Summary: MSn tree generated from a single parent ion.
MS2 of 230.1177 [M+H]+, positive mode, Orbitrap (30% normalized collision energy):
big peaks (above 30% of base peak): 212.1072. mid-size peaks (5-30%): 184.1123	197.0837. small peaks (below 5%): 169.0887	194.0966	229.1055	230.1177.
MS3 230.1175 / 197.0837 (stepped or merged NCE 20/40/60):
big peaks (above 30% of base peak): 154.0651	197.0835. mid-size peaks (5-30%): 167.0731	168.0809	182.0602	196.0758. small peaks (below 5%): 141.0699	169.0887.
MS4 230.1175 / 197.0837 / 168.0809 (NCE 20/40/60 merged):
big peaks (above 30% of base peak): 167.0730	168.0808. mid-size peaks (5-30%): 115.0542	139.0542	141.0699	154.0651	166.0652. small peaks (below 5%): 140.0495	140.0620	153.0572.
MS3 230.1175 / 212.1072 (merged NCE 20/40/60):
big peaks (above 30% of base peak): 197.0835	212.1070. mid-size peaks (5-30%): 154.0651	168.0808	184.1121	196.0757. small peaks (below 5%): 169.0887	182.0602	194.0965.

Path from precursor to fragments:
C14H16NO2+, minus CH5O gives C13H11NO+, minus CHO gives C12H10N+
C14H16NO2+, minus H2O gives C14H14NO+
{"formula": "C14H15NO2", "name": "2-(2,5-dimethyl-1H-pyrrol-1-yl)-5-methylbenzoic acid", "smiles": "Cc1ccc(-n2c(C)ccc2C)c(C(=O)O)c1"}
